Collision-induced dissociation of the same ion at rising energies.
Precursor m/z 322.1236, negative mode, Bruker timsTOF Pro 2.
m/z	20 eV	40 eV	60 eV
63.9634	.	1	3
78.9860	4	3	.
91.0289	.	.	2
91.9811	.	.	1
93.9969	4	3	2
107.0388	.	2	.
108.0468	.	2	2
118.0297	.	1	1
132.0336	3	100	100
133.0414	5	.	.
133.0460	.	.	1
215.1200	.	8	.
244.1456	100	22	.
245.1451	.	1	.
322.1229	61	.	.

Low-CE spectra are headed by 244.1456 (C14H18N3O-); high-CE spectra are headed by 132.0336 (C7H4N2O-).
{"adduct": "[M-H]-", "fragments": "244.1456 C14H18N3O-, 132.0336 C7H4N2O-", "formula": "C15H21N3O3S", "name": "N-{2-[1-(1,3-benzoxazol-2-yl)piperidin-2-yl]ethyl}methanesulfonamide", "smiles": "CS(=O)(=O)NCCC1CCCCN1c1nc2ccccc2o1"}
